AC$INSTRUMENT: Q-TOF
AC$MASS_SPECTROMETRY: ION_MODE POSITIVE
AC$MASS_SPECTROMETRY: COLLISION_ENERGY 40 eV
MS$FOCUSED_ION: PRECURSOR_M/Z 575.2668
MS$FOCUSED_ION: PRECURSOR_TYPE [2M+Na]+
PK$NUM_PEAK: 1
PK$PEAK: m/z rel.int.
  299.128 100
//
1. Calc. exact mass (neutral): 276.1386
2. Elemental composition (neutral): C14H17FN4O
3. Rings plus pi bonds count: 8
